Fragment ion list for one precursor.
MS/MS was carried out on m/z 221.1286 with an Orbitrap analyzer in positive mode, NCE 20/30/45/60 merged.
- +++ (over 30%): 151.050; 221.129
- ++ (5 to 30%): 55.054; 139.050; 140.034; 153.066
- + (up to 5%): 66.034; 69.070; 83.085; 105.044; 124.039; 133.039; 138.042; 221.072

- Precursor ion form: [M+H]+
- Molecular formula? C12H16N2O2
- Substructure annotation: carboxylic acid, aniline nitrogen, pyridine, pyrrolidine
- Connectivity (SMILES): C(C)C1CCCN1c1cc(C(=O)O)ccn1
